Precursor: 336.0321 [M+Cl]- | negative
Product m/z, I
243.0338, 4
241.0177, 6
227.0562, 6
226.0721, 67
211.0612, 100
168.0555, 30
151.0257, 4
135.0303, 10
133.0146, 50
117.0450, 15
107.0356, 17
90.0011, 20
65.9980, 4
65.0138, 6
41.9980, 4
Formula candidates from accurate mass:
C8H12ClN9S (+0.7 ppm), C13H11N5O2S (-2.1 ppm), C12H15NO6S (+2.3 ppm), C14H17Cl2NO2 (-3.1 ppm); 21 CHNOPSFCl formulas within 5 ppm
So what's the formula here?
C13H11N5O2S
Which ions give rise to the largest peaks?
211.0612 C11H7N4O-; 133.0146 C5HN4O-; 90.0011 C2H4NOS-
Which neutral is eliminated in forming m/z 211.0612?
C2H4ClNOS
Give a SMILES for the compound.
NC(=O)CSc1nc2[nH]ncc2c(=O)n1-c1ccccc1
MS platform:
Orbitrap ID-X
CE:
60% (normalized)
